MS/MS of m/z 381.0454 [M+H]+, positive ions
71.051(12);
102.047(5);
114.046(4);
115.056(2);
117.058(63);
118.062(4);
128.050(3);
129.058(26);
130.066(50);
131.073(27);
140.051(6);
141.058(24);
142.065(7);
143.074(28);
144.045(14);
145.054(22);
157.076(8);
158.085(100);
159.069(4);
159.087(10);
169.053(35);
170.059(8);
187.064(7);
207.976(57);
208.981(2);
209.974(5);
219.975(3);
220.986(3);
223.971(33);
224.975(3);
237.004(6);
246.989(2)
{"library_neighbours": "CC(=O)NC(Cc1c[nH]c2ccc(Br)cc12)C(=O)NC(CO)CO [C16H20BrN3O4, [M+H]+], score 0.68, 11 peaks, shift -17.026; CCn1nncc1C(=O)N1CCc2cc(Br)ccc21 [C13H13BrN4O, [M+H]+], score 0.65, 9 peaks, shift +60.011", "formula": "C16H17BrN2O4", "fragments": "207.976 C9H7BrN+; 158.085 C10H10N2+; 117.058 C8H7N+", "smiles": "O=C(O)C(Cc1c[nH]c2ccc(Br)cc12)NC(=O)C1CCCO1", "instrument": "Bruker timsTOF Pro 2", "collision_energy": "60 eV", "ccs": "173.3"}
